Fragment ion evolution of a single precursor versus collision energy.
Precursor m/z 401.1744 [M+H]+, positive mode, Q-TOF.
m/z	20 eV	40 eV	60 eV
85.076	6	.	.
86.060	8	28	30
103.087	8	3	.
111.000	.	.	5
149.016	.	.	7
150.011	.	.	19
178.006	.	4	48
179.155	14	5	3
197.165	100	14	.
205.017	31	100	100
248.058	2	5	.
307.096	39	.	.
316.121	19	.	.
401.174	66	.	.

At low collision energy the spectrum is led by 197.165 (C11H21N2O+); at high energy, 205.017 (C10H6ClN2O+) takes over.
Question: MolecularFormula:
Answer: C21H25ClN4O2
Question: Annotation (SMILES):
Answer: CC(=O)N1CCN(C(=O)c2c[nH]nc2-c2cccc(Cl)c2)CC12CCCCC2
Question: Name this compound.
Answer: 1-{4-[3-(3-chlorophenyl)-1H-pyrazole-4-carbonyl]-1,4-diazaspiro[5.5]undecan-1-yl}ethan-1-one
